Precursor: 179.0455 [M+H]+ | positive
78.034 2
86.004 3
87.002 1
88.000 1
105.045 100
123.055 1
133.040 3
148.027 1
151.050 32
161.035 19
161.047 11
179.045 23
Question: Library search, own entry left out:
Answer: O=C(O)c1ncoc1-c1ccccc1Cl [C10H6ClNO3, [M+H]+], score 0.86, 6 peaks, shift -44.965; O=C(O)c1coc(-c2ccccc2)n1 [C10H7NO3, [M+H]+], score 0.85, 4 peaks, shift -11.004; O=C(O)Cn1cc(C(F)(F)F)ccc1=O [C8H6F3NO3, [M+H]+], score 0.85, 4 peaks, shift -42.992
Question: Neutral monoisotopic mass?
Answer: 178.0378
Question: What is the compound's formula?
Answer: C8H6N2O3
Question: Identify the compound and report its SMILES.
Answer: O=C(O)c1cccc2[nH]c(=O)[nH]c12
Question: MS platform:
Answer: Orbitrap ID-X
Question: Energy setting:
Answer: NCE 45
